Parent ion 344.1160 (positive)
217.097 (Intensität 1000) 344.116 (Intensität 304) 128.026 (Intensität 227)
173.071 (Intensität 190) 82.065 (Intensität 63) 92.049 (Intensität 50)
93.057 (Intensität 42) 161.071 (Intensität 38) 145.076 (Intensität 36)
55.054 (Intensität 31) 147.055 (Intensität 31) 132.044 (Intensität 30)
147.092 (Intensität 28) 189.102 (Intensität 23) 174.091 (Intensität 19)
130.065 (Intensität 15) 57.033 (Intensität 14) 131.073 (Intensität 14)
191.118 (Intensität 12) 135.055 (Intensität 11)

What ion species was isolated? [M+H]+. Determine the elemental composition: C18H18ClN3O2. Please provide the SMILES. O=C(Nc1cccc(N2CCCCC2=O)c1)Nc1ccccc1Cl. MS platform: Orbitrap ID-X. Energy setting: stepped or merged NCE 20/30/60.
